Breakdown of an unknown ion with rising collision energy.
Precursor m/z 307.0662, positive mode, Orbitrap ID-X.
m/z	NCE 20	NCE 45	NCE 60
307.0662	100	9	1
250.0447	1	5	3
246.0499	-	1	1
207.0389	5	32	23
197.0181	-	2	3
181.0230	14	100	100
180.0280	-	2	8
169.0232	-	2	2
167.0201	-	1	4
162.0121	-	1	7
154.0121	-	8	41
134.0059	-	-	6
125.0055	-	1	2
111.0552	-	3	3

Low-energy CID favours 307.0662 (C13H12FN4O2S+), whereas high-energy CID favours 181.0230 (C8H6FN2S+).
- Adduct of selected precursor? [M+H]+
- Neutral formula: C13H11FN4O2S
- Assigned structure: O=C1CNC(=O)N1C1CN(c2nc3c(F)cccc3s2)C1
